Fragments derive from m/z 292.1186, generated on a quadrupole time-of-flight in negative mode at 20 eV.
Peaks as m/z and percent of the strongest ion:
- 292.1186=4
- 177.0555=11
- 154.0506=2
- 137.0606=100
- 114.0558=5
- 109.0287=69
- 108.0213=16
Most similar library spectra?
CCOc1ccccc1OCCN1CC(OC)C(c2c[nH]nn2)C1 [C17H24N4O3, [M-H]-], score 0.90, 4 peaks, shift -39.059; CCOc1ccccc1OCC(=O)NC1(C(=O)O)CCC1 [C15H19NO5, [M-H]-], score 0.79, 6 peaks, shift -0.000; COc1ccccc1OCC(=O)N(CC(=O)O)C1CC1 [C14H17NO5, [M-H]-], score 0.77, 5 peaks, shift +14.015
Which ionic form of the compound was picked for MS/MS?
[M-H]-
neutral_monoisotopic_mass:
293.1263
Best-fit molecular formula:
C15H19NO5
Assigned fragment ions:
137.0606 C8H9O2-; 109.0287 C6H5O2-; 108.0213 C6H4O2-
Structural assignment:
CCOc1ccccc1OCC(=O)N(CC(=O)O)C1CC1
